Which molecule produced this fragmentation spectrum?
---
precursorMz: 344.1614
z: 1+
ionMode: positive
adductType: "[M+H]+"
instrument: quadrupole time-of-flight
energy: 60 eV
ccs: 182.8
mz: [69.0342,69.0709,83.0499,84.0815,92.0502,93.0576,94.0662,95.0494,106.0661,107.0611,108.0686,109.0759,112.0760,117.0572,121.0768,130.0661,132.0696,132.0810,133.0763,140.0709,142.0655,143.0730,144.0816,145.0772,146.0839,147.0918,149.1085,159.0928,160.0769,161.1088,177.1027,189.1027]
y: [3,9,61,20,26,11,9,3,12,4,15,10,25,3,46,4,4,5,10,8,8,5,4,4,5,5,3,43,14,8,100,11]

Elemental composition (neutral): C18H21N3O4
What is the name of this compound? 2-(3,4-dimethyl-2,5-dioxopyrrolidin-1-yl)-N-[3-(2-oxopyrrolidin-1-yl)phenyl]acetamide
Structure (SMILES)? CC1C(=O)N(CC(=O)Nc2cccc(N3CCCC3=O)c2)C(=O)C1C
